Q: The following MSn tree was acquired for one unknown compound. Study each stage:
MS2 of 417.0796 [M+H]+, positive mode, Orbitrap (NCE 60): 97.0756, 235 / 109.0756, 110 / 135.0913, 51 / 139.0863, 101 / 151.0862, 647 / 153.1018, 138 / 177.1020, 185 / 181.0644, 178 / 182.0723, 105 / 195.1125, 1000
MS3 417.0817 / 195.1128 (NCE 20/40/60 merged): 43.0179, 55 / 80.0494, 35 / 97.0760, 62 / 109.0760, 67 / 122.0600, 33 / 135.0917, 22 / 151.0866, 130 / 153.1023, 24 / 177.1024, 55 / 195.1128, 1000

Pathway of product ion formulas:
C20H22BrN2O3+, minus C10H7BrO gives C10H15N2O2+
Q: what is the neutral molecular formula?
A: C20H21BrN2O3
Q: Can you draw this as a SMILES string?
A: CC(=O)c1c(C)nn(CC(O)COc2ccc3cc(Br)ccc3c2)c1C
